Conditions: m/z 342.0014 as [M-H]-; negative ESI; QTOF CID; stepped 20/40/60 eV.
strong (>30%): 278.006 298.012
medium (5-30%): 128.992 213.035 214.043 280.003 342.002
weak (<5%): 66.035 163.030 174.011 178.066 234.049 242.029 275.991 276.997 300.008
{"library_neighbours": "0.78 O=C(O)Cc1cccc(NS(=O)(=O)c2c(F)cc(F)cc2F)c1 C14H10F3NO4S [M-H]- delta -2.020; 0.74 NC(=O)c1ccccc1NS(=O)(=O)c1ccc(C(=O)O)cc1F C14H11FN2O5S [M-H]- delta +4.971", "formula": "C14H11ClFNO4S", "smiles": "O=C(O)Cc1cccc(NS(=O)(=O)c2cc(Cl)ccc2F)c1"}
